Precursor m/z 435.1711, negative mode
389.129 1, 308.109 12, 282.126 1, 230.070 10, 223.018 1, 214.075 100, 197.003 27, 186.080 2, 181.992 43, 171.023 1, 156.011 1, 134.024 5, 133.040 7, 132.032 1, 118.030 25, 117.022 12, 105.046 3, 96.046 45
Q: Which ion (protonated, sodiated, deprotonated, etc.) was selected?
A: [M-H]-
Q: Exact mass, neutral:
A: 436.1780
Q: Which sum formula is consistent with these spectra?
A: C20H28N4O5S
Q: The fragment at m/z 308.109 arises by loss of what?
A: C6H9NO2
Q: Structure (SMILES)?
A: CCC(CO)N1CCN(S(=O)(=O)c2ccc(NC(=O)c3oc(C)nc3C)cc2)CC1
Q: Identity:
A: N-(4-{[4-(1-hydroxybutan-2-yl)piperazin-1-yl]sulfonyl}phenyl)-2,4-dimethyl-1,3-oxazole-5-carboxamide
Q: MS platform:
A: Bruker timsTOF Pro 2
Q: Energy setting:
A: 60 eV
Q: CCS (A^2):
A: 204.1
